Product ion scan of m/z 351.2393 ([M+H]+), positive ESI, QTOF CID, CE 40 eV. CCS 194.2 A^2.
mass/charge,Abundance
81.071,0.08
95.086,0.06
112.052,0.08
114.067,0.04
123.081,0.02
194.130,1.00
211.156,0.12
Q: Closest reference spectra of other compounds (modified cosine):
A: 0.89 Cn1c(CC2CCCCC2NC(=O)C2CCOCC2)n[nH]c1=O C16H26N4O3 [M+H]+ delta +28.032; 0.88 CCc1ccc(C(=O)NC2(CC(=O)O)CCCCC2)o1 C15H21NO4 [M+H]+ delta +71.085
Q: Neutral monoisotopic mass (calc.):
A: 350.2318
Q: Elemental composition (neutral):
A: C18H30N4O3
Q: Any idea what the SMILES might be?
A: Cn1c(CC2CCCCC2NC(=O)CCC2CCOCC2)n[nH]c1=O
Q: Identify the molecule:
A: N-[(1R,2R)-2-[(4-methyl-5-oxo-4,5-dihydro-1H-1,2,4-triazol-3-yl)methyl]cyclohexyl]-3-(oxan-4-yl)propanamide
